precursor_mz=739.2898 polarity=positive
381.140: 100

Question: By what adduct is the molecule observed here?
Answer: [2M+Na]+
Question: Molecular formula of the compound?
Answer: C17H21F3N2O3
Question: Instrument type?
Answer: Bruker timsTOF Pro 2
Question: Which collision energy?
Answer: 40 eV
Question: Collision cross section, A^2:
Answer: 259.4
